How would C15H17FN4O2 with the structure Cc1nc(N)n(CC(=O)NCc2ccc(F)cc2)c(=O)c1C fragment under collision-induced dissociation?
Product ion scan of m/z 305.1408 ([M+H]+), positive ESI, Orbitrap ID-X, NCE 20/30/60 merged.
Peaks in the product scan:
strong (>30%): 180.077 [C8H10N3O2+] 152.081 [C7H10N3O+]
medium (5-30%): 123.055 [C6H7N2O+] 305.141 [C15H18FN4O2+] 110.060 109.044 [C7H6F+]
